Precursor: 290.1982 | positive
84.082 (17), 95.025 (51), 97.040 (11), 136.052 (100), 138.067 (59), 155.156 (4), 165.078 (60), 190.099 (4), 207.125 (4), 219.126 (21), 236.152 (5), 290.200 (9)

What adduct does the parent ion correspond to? [M+H]+. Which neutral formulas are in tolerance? C15H23N5O (+2.3 ppm), C13H28N3O2P (-3.4 ppm), C14H28ClN3O (-4.0 ppm); 8 CHNOPSFCl formulas within 10 ppm. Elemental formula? C15H23N5O. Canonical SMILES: Cc1ncc(C(=O)N2CCC(NCC3CC3)CC2)c(N)n1. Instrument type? Bruker timsTOF Pro 2. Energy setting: 40 eV. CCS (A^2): 175.6.
